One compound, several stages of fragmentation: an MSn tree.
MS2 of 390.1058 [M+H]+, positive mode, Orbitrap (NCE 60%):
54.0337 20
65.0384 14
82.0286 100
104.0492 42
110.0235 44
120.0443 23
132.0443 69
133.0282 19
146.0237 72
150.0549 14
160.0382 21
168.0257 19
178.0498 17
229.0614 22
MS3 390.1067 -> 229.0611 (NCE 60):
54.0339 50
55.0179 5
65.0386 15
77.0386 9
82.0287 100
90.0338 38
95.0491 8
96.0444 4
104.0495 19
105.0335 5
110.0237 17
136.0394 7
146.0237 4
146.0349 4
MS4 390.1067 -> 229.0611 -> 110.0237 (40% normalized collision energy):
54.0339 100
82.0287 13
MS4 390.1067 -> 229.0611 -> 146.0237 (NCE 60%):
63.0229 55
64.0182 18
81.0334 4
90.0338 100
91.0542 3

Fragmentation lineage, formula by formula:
C19H15F3N3O3+ -(C7H6F3N)-> C12H9N2O3+ -(C7H5NO)-> C5H4NO2+
C19H15F3N3O3+ -(C7H6F3N)-> C12H9N2O3+ -(C4H5NO)-> C8H4NO2+
FORMULA	C19H14F3N3O3
SMILES	n1oc(C(=O)Nc2cccc(C(=O)Nc3cccc(C(F)(F)F)c3)c2)cc1C
